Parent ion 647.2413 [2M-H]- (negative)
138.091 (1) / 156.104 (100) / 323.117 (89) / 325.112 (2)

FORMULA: C16H21ClN2O3
PRECURSOR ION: C32H41Cl2N4O6-
GROUPS: carboxylic acid; urea; benzene ring; piperidine; aryl chloride
SMILES: O=C(O)CCC1CCCCN1C(=O)NCc1cccc(Cl)c1
NAME: 3-(1-{[(3-chlorophenyl)methyl]carbamoyl}piperidin-2-yl)propanoic acid
INSTRUMENT: Bruker timsTOF Pro 2
COLLISION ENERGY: stepped 20/40/60 eV
CCS: 248.0
